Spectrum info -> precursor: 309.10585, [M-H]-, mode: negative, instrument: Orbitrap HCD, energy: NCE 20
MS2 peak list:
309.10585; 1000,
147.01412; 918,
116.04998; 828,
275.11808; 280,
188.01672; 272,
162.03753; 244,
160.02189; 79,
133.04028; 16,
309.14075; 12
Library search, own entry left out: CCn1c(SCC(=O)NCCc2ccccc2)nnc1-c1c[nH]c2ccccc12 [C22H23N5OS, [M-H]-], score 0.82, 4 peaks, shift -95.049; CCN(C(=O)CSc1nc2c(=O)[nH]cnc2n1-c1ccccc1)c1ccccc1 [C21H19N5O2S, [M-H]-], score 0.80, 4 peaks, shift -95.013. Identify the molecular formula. C18H18N2OS. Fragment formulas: 188.01672 C10H6NOS-, 147.01412 C8H5NS-, 116.04998 C8H6N-. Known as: N-(3,5-dimethylphenyl)-2-(1H-indol-3-ylsulfanyl)acetamide. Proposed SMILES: Cc1cc(C)cc(NC(=O)CSc2c[nH]c3ccccc23)c1.
